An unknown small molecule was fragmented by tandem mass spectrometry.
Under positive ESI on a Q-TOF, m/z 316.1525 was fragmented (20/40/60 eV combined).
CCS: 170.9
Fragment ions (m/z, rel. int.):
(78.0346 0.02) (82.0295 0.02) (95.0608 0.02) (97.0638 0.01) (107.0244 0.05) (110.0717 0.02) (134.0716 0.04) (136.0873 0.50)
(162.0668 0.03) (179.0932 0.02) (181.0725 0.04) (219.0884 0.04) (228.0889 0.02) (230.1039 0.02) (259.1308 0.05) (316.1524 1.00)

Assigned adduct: [M+H]+. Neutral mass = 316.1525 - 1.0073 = 315.1452 Da.
Filtering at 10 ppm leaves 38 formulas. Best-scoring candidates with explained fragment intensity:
C11H18FN7O3 -0.9 ppm, 98%
C14H17N7O2 +2.7 ppm, 100%
C14H25N3OS2 +4.2 ppm, 97%
C13H21N3O6 +6.9 ppm, 94%
Fragment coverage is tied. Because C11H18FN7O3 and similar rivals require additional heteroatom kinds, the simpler C14H17N7O2 is chosen (+2.7 ppm; RDBE 10).
Subformula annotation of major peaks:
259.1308 C12H15N6O+, loss of C2H3NO
219.0884 C10H11N4O2+, loss of C4H7N3
181.0725 C7H9N4O2+, loss of C7H9N3
162.0668 C8H8N3O+, loss of C6H10N4O
136.0873 C7H10N3+, loss of C7H8N4O2
134.0716 C7H8N3+, loss of C7H10N4O2
107.0244 C5H3N2O+, loss of C9H15N5O
Interpreted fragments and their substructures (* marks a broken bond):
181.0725 *Nc1c(C#N)c(=O)n(C)c(=O)n1C
136.0873 *C1CCc2nc(C)nn2C1
134.0716 *C1CCc2nc(C)nn2C1
Correct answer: c1(C)nc2n(n1)CC(Nc1c(C#N)c(=O)n(C)c(=O)n1C)CC2 with formula C14H17N7O2
